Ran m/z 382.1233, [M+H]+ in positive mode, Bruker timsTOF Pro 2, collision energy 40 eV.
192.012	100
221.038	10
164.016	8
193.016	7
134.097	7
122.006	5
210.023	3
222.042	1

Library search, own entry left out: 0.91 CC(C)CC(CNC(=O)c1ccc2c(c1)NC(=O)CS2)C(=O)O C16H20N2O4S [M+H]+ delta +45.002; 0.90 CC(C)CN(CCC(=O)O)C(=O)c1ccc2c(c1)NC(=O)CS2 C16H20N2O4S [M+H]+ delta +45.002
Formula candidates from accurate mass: C20H19N3O3S (+3.4 ppm), C14H20N7O2PS (+6.1 ppm), C12H18ClF2N7O3 (+8.5 ppm), C12H26ClF2N3O2S2 (+9.8 ppm); 126 CHNOPSFCl formulas within 10 ppm
Elemental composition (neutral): C20H19N3O3S
What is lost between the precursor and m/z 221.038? C10H11NO
How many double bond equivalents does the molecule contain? 13
Best-matching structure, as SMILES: Cc1oc(-c2cccs2)nc1C(=O)NCC(=O)N1CCCc2ccccc21
Proper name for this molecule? 5-methyl-N-[2-oxo-2-(1,2,3,4-tetrahydroquinolin-1-yl)ethyl]-2-(thiophen-2-yl)-1,3-oxazole-4-carboxamide
